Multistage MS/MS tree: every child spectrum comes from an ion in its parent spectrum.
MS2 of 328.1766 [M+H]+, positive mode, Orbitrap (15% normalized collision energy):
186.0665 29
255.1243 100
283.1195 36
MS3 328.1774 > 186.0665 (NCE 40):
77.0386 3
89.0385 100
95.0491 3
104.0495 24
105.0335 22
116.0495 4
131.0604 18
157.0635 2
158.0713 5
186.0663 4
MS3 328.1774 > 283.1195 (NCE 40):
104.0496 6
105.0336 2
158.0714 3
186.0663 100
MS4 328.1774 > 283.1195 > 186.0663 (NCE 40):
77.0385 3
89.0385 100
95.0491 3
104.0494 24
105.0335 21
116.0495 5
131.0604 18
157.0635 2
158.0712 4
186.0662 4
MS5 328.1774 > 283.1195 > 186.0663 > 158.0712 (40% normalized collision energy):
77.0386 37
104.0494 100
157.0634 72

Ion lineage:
C17H22N5O2+ -(C7H14N2O)-> C10H8N3O+
C17H22N5O2+ -(C2H7N)-> C15H15N4O2+ -(C5H7NO)-> C10H8N3O+ -(CO)-> C9H8N3+
formula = C17H21N5O2
name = N,N-dimethyl-1-{4-[(1H-1,2,4-triazol-1-yl)methyl]benzoyl}pyrrolidine-2-carboxamide
smiles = CN(C)C(=O)C1CCCN1C(=O)c1ccc(Cn2cncn2)cc1
